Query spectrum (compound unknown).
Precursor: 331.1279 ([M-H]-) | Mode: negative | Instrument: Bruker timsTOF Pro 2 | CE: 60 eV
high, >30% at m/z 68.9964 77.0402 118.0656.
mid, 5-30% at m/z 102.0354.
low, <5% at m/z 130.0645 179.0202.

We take [M-H]-, so the intact neutral weighs 331.1279 + 1.0073 = 332.1352 Da.
Formula: C15H19F3N2O3, +1.2 ppm, RDBE 6 (one of 61 candidates at 10 ppm).
Peak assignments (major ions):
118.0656 C8H8N-, loss of C7H10F3NO3
77.0402 C6H5-, loss of C9H13F3N2O3
68.9964 CF3-, loss of C14H18N2O3
Fragment-to-structure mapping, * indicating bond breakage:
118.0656 *NC(*)(C)c1ccccc1
77.0402 *c1ccccc1
68.9964 *C(F)(F)F
These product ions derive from c1cccc(C(C)(NC(=O)NC2COCC2OC)C(F)(F)F)c1, molecular formula C15H19F3N2O3.
